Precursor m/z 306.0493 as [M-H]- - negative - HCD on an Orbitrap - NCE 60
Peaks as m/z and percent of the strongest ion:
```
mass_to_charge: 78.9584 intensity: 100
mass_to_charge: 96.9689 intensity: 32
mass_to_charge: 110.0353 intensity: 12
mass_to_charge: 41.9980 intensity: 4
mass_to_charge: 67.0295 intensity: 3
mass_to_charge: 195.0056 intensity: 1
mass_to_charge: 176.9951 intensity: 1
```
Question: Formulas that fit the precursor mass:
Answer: C12H5N9O2 (-0.1 ppm), C9H14N3O7P (-1.2 ppm), C12H13N5OS2 (+1.4 ppm), C17H7F2N3O (+2.8 ppm), C10H20Cl2FNO2S (-3.3 ppm); 34 CHNOPSFCl formulas within 5 ppm
Question: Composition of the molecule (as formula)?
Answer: C9H14N3O7P
Question: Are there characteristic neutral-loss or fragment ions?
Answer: 78.9584 = metaphosphate, 41.9980 = cyanate
Question: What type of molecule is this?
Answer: Nucleosides, nucleotides, and analogues > Pyrimidine nucleotides
Question: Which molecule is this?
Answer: [(2R,3S,5R)-3-hydroxy-5-(2-hydroxy-4-iminopyrimidin-1-yl)oxolan-2-yl]methyl dihydrogen phosphate
Question: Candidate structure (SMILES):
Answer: Nc1ccn(C2CC(O)C(COP(=O)(O)O)O2)c(=O)n1
Question: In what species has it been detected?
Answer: Escherichia coli
